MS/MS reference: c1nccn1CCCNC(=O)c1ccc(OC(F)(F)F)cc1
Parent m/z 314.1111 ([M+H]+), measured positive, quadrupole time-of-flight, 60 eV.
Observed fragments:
strong (>30%): 189.016 [C8H4F3O2+] 95.030
medium (5-30%): 161.022 [C7H4F3O+] 189.028 75.024
weak (<5%): 123.035
